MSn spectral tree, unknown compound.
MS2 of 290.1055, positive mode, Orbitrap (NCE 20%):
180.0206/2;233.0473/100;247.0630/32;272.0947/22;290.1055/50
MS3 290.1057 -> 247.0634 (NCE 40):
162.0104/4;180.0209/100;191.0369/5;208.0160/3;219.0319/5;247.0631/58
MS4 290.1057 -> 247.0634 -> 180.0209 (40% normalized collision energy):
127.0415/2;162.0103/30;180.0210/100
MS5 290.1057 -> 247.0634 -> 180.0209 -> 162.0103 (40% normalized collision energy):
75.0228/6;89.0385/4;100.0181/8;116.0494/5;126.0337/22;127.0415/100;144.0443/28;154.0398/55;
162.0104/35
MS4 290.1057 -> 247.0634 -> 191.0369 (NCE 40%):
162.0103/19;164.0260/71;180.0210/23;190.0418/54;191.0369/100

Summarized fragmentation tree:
C15H17ClN3O+ -(C2H5N)-> C13H12ClN2O+ -(C3H4O)-> C10H8ClN2+
Adduct	[M+H]+
Formula	C15H16ClN3O
Smiles	C1CN(C)CCN1C(=O)c1cc(Cl)c2ccccc2n1
